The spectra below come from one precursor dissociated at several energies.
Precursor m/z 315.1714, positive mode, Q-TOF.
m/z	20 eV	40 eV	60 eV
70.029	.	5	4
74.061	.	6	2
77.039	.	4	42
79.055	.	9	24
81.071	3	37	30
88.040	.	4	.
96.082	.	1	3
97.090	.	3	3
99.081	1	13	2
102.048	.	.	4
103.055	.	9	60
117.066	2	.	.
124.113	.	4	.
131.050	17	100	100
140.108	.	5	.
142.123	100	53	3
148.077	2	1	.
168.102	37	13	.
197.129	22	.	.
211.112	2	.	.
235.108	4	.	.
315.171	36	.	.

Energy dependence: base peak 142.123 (C8H16NO+) at low CE -> 131.050 (C9H7O+) at high CE.
Adduct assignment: [M+H]+
Major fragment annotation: 197.129 C10H17N2O2+; 168.102 C9H14NO2+; 142.123 C8H16NO+; 131.050 C9H7O+; 103.055 C8H7+; 99.081 C6H11O+; 81.071 C6H9+; 79.055 C6H7+
What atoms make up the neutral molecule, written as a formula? C18H22N2O3
Annotation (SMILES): O=C(NCc1coc2ccccc12)N1CCOC2(CCCC2)C1
What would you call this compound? N-[(1-benzofuran-3-yl)methyl]-6-oxa-9-azaspiro[4.5]decane-9-carboxamide
